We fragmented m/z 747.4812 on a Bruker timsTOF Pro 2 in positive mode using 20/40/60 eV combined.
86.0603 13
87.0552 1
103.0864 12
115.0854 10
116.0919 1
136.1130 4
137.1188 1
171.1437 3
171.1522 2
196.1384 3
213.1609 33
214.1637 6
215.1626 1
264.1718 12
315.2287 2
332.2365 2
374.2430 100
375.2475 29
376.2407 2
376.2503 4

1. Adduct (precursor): [2M+H]+
2. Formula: C21H31N3O3
3. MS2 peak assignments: 374.2430 C21H32N3O3+, 264.1718 C14H22N3O2+, 213.1609 C11H21N2O2+, 115.0854 C5H11N2O+, 86.0603 C4H8NO+
4. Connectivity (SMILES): CC(=O)N1CCN(C(=O)NCCCc2ccccc2)CCC12CCOCC2
